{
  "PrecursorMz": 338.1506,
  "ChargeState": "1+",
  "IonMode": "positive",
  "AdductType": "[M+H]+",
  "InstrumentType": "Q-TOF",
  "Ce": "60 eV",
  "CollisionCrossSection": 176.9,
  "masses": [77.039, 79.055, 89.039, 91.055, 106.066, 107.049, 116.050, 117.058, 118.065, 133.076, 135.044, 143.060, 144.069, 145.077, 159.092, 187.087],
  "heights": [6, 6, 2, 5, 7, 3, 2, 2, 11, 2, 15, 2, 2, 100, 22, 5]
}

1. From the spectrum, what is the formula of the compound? C19H19N3O3
2. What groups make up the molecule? carboxylic acid; amide; benzene ring; imidazole
3. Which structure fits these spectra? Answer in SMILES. Cc1cccc2[nH]c(CCC(=O)NCc3cccc(C(=O)O)c3)nc12
